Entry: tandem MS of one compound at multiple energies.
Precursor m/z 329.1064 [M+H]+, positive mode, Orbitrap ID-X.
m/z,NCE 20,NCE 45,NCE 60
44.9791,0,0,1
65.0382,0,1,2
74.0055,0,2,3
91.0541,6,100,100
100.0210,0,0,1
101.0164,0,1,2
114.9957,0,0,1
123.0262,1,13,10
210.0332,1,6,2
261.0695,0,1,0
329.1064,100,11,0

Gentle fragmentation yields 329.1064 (C16H17N4O2S+) as the main ion, while stronger fragmentation makes 91.0541 (C7H7+) the main ion.
Q: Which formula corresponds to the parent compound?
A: C16H16N4O2S
Q: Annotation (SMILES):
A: Cc1nsc(N2CC3C(=O)N(Cc4ccccc4)C(=O)C3C2)n1
